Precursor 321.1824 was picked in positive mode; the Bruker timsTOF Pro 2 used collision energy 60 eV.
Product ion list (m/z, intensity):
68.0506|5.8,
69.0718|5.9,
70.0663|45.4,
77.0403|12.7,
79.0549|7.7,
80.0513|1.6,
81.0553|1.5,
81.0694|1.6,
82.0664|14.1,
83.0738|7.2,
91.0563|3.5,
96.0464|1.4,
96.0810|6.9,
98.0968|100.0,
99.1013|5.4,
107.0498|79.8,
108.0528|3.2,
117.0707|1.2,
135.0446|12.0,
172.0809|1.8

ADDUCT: [M+H]+
FORMULA: C17H24N2O4
GROUPS: ester, alcohol, urea, benzene ring, piperidine
SMILES: CCOC(=O)c1ccc(CNC(=O)N2CCCC(C)(O)C2)cc1
